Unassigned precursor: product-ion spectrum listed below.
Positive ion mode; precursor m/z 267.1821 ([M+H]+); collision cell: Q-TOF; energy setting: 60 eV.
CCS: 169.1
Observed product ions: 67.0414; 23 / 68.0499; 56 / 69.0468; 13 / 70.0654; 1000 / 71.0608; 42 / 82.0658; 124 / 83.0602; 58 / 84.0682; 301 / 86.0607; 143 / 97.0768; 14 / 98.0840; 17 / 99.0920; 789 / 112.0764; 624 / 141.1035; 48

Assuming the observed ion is [M+H]+, M is 267.1821 - 1.0073 = 266.1748 Da.
Candidates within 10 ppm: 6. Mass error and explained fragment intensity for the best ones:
C13H22N4O2 +2.1 ppm, 100%
C10H23FN4O3 -2.2 ppm, 71%
C8H23ClN8 +5.3 ppm, 71%
Peak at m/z 112.0764: consistent with C6H10NO+ from C13H22N4O2, impossible for C8H23ClN8.
Selected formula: C13H22N4O2 (error +2.1 ppm, RDBE 5).
The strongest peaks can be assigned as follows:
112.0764 C6H10NO+, loss of C7H13N3O
99.0920 C5H11N2+, loss of C8H12N2O2
86.0607 C4H8NO+, loss of C9H15N3O
84.0682 C4H8N2+, loss of C9H15N2O2
70.0654 C4H8N+, loss of C9H15N3O2
Rough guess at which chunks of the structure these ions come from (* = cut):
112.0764 *CCN(CC*)C(C)=O
99.0920 *CN1CCN(*)CC1
84.0682 *N1CCN(*)CC1
These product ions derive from CC(=O)N1CCN(Cc2nnc(C(C)(C)C)o2)CC1, molecular formula C13H22N4O2.
